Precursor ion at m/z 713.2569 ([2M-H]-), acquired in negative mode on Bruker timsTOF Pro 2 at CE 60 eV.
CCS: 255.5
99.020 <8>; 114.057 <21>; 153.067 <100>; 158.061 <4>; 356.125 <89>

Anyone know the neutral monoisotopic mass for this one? 357.1325. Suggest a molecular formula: C18H19N3O5. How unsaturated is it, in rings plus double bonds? 11. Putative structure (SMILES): O=C(O)C1CCN(C(=O)Cn2c(=O)ccn(Cc3ccccc3)c2=O)C1.
